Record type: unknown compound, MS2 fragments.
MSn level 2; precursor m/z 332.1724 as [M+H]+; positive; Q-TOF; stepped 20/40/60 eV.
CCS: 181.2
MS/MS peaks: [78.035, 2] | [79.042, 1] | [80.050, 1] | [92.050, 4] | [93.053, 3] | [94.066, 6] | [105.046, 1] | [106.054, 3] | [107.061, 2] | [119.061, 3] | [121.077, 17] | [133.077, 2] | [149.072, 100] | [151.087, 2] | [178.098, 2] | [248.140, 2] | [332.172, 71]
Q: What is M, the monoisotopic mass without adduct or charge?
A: 331.1644
Q: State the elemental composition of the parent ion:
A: C16H22N5O3+
Q: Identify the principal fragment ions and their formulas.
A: 149.072 C8H9N2O+, 121.077 C7H9N2+, 94.066 C6H8N+, 92.050 C6H6N+
Q: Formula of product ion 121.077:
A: C7H9N2+
Q: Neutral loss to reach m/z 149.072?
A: C8H13N3O2
Q: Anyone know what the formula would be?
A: C16H21N5O3
Q: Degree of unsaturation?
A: 9
Q: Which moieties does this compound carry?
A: amide; aniline nitrogen; pyridine; morpholine
Q: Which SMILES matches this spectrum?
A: Cc1noc(C2CN(C(=O)c3cnccc3N(C)C)CC(C)O2)n1
